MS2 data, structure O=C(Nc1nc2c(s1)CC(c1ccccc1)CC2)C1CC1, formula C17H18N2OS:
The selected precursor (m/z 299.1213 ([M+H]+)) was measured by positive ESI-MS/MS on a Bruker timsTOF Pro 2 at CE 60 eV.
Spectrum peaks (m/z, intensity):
mz_values = [127.0333, 100.0222, 231.0949, 91.0545, 113.0176, 69.0337, 117.0703]
intensity_values = [1.00, 0.12, 0.10, 0.03, 0.02, 0.02, 0.02]
